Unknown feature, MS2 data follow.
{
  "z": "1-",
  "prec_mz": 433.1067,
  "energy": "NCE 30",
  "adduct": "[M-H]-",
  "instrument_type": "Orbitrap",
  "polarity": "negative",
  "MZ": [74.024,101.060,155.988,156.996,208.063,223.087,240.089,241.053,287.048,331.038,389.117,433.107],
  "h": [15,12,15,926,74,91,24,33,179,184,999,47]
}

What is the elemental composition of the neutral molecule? C20H22N2O7S. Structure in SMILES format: CC(C)(C)C(=O)Oc1ccc(S(=O)(=O)Nc2ccccc2C(=O)NCC(=O)O)cc1. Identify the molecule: Sivelestat.
